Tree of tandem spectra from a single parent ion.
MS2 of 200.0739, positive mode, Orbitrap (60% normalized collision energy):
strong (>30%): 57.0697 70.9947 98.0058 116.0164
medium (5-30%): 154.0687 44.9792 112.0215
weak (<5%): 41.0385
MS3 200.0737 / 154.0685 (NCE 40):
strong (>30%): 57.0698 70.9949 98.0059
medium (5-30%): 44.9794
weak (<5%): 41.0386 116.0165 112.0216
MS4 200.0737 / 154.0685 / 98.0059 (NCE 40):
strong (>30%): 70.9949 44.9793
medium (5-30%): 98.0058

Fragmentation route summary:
C9H14NO2S+, minus CH2O2 gives C8H12NS+, minus C4H8 gives C4H4NS+
adduct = [M+H]+
formula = C9H13NO2S
name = 2-(2-tert-butyl-1,3-thiazol-4-yl)acetic acid
smiles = CC(C)(C)c1nc(CC(=O)O)cs1
